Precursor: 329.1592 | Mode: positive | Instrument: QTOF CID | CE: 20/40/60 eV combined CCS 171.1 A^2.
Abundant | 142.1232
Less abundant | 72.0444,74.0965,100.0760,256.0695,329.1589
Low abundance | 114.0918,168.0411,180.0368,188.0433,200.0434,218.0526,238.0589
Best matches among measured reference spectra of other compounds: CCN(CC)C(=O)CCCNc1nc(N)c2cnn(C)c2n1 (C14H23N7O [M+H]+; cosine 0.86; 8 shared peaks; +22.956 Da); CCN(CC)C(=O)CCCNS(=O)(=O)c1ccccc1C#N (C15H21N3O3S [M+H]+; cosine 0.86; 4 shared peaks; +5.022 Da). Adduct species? [M+H]+. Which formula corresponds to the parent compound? C15H19F3N4O. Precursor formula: C15H20F3N4O+. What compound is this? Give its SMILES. CCN(CC)C(=O)CCCNc1nc(C(F)(F)F)ccc1C#N.
